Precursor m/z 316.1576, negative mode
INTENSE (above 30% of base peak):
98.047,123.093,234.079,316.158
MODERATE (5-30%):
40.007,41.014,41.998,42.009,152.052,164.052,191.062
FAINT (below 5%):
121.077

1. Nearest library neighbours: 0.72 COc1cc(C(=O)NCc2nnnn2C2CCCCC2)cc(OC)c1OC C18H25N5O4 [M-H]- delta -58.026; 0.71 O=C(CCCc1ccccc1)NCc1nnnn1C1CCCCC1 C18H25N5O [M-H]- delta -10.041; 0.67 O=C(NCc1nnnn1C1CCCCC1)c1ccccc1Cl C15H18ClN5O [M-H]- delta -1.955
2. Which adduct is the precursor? [M-H]-
3. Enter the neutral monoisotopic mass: 317.1652
4. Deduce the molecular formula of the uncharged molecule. C16H20FN5O
5. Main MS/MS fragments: 234.079 C10H9FN5O-; 152.052 C8H7FNO-; 98.047 C2H4N5-
6. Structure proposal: O=C(Cc1ccc(F)cc1)NCc1nnnn1C1CCCCC1
7. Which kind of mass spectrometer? Orbitrap ID-X, MSn scans merged into one pseudo-MS2
8. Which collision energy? merged NCE 20/30/40/60
